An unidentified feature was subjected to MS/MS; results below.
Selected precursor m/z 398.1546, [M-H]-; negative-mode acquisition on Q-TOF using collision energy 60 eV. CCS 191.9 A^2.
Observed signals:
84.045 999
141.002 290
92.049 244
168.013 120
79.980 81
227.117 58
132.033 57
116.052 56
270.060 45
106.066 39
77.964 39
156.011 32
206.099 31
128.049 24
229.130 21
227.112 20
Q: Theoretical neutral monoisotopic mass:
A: 399.1617
Q: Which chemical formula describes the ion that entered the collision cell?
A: C21H24N3O3S-
Q: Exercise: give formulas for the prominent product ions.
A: 168.013 C7H6NO2S-; 141.002 C6H5O2S-; 92.049 C6H6N-; 84.045 C4H6NO-; 79.980 H2NO2S-
Q: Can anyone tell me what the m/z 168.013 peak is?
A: C7H6NO2S-
Q: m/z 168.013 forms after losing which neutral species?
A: C14H18N2O
Q: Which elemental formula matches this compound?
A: C21H25N3O3S
Q: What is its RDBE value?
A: 11
Q: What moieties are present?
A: lactam; aniline nitrogen; sulfonamide; benzene ring
Q: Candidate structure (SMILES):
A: NS(=O)(=O)c1ccccc1CN1CC(CCN2CCCC2=O)c2ccccc21
